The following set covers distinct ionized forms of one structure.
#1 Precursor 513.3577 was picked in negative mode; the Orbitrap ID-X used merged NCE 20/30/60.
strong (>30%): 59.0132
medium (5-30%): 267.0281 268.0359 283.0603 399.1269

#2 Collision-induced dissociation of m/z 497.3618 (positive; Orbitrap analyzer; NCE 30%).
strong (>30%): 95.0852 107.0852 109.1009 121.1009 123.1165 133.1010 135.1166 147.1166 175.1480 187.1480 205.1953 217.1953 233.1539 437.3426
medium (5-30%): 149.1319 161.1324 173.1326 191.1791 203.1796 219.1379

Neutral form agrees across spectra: 514.3650 from 513.3577 as [M-H]-; 514.3651 from 497.3618 as [M+H-H2O]+.
FORMULA	C32H50O5
FRAGMENTS	from the [M+H-H2O]+ precursor, 217.1953 C16H25+, 187.1480 C14H19+, 121.1009 C9H13+, 109.1009 C8H13+, 95.0852 C7H11+
SMILES	CC(=O)OC1CCC2(C)C(CCC3(C)C2C(O)C=C2C4C(C)C(C)CCC4(C)CCC23C)C1(C)C(=O)O
NAME	3-O-acetyl-11-hydroxy-beta-boswellic acid
REPORTED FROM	Boswellia sacra
